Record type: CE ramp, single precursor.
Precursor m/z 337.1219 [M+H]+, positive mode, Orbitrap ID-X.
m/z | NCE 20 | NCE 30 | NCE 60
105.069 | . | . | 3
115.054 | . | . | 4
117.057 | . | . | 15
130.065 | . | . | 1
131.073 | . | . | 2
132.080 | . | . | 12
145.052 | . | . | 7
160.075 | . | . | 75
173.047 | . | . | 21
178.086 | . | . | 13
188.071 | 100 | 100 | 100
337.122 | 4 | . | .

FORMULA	C16H20N2O4S
SMILES	CC1(C)C(=O)Nc2ccc(C(=O)N3CCC(S(C)(=O)=O)C3)cc21
